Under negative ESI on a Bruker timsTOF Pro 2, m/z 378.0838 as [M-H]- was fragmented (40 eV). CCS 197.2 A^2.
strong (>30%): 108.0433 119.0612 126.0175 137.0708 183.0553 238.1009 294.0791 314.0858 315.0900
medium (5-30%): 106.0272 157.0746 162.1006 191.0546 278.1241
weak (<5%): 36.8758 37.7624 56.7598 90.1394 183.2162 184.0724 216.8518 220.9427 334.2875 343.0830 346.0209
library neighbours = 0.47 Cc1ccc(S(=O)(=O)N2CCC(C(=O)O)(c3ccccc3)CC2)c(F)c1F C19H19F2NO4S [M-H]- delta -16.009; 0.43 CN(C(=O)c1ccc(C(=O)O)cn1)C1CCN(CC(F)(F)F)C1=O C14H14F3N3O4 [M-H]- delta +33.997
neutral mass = 379.0911
candidate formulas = C15H17ClF3N3O3 (+0.1 ppm), C14H9F4N9 (-1.7 ppm), C15H14FN5O6 (-4.6 ppm), C12H23F2NO6S2 (-6.4 ppm), C10H22FN3O7S2 (+7.3 ppm); 136 CHNOPSFCl formulas within 10 ppm
formula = C15H17ClF3N3O3
precursor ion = C15H16ClF3N3O3-
smiles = O=C(CC(F)(F)F)NCC1CCCN(c2ncc(C(=O)O)cc2Cl)C1
